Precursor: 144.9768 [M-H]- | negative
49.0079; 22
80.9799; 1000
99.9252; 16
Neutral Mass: 145.9838
Candidate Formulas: C5H3FO2S (+2.0 ppm)
Formula: C5H3FO2S
Precursor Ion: C5H2FO2S-
Fragments: 80.9799 C4HS-
Class: Organoheterocyclic compounds > Thiophenes > Thiophene carboxylic acids and derivatives
Smiles: O=C(O)c1ccc(F)s1
Instrument: Orbitrap ID-X
Collision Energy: NCE 60%
